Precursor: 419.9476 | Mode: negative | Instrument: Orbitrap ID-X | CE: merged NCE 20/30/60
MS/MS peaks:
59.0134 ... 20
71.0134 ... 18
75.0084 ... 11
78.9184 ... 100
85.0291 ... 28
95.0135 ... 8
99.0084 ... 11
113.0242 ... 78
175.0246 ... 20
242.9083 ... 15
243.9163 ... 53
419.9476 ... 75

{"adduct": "[M-H]-", "neutral_mass": "420.9564", "formula": "C14H13BrClNO7", "class": "Organic oxygen compounds > Organooxygen compounds > Carbohydrates and carbohydrate conjugates", "groups": "carboxylic acid, alcohol, glycoside, benzene ring, indole, aryl chloride, aryl bromide", "smiles": "O=C(O)C1OC(Oc2c[nH]c3ccc(Br)c(Cl)c23)C(O)C(O)C1O"}
